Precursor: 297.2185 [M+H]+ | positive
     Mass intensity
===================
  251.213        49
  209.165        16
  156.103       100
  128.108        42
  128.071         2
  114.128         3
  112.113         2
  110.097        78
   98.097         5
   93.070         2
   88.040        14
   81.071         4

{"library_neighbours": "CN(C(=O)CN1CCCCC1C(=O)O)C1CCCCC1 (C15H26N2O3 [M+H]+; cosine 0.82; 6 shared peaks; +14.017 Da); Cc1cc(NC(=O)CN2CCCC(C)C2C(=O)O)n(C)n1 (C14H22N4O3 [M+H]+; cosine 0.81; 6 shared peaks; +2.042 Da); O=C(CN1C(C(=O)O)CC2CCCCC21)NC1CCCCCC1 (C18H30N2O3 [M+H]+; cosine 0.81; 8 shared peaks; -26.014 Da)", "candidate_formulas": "C16H28N2O3 (+4.2 ppm), C14H25FN6 (-4.2 ppm), C21H28O (-9.4 ppm); 11 CHNOPSFCl formulas within 10 ppm", "formula": "C16H28N2O3", "groups": "carboxylic acid; amide; tertiary amine; piperidine", "smiles": "CC1CCCC(C(=O)O)N1CC(=O)NCC1CCCCC1", "name": "rac-(2R,6R)-1-{[(cyclohexylmethyl)carbamoyl]methyl}-6-methylpiperidine-2-carboxylic acid", "instrument": "Bruker timsTOF Pro 2", "collision_energy": "40 eV"}
